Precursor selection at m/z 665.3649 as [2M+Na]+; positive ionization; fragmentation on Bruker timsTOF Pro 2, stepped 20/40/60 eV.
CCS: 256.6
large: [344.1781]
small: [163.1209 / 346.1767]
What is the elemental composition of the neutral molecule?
C17H27N3OS
Putative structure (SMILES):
CC(CNC(=O)N1CCC(N2CCCC2)C1)Cc1cccs1
